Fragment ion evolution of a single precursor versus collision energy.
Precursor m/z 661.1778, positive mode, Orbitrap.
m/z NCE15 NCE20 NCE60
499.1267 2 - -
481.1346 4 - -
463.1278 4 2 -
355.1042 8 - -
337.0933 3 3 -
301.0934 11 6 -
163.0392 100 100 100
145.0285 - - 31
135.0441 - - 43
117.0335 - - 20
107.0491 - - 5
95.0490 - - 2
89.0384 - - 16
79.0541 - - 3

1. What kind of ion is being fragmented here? [M+H]+
2. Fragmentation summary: 301.0934 C13H17O8+, 163.0392 C9H7O3+, 145.0285 C9H5O2+, 135.0441 C8H7O2+, 117.0335 C8H5O+, 89.0384 C7H5+
3. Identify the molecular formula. C31H32O16
4. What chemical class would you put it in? Pentacarboxylic acids and derivatives
5. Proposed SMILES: CC(O)(CC(=O)O)CC(=O)OC1C(OC(=O)C=Cc2ccc(O)c(O)c2)CC(O)(C(=O)O)CC1OC(=O)C=Cc1ccc(O)c(O)c1
